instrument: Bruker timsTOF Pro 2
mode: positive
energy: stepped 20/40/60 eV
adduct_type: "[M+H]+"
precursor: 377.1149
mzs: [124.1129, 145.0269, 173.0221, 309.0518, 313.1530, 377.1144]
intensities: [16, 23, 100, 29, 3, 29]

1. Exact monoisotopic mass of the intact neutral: 376.1068
2. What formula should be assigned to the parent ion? C16H20F3N2O3S+
3. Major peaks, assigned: 309.0518 C11H12F3N2O3S+; 145.0269 C7H4F3+
4. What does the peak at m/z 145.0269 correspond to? C7H4F3+
5. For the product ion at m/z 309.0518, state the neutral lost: C5H8
6. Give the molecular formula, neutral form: C16H19F3N2O3S
7. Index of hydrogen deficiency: 7
8. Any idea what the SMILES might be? O=C(c1cccc(C(F)F)c1F)N1CC(S(=O)(=O)NC2CCCC2)C1
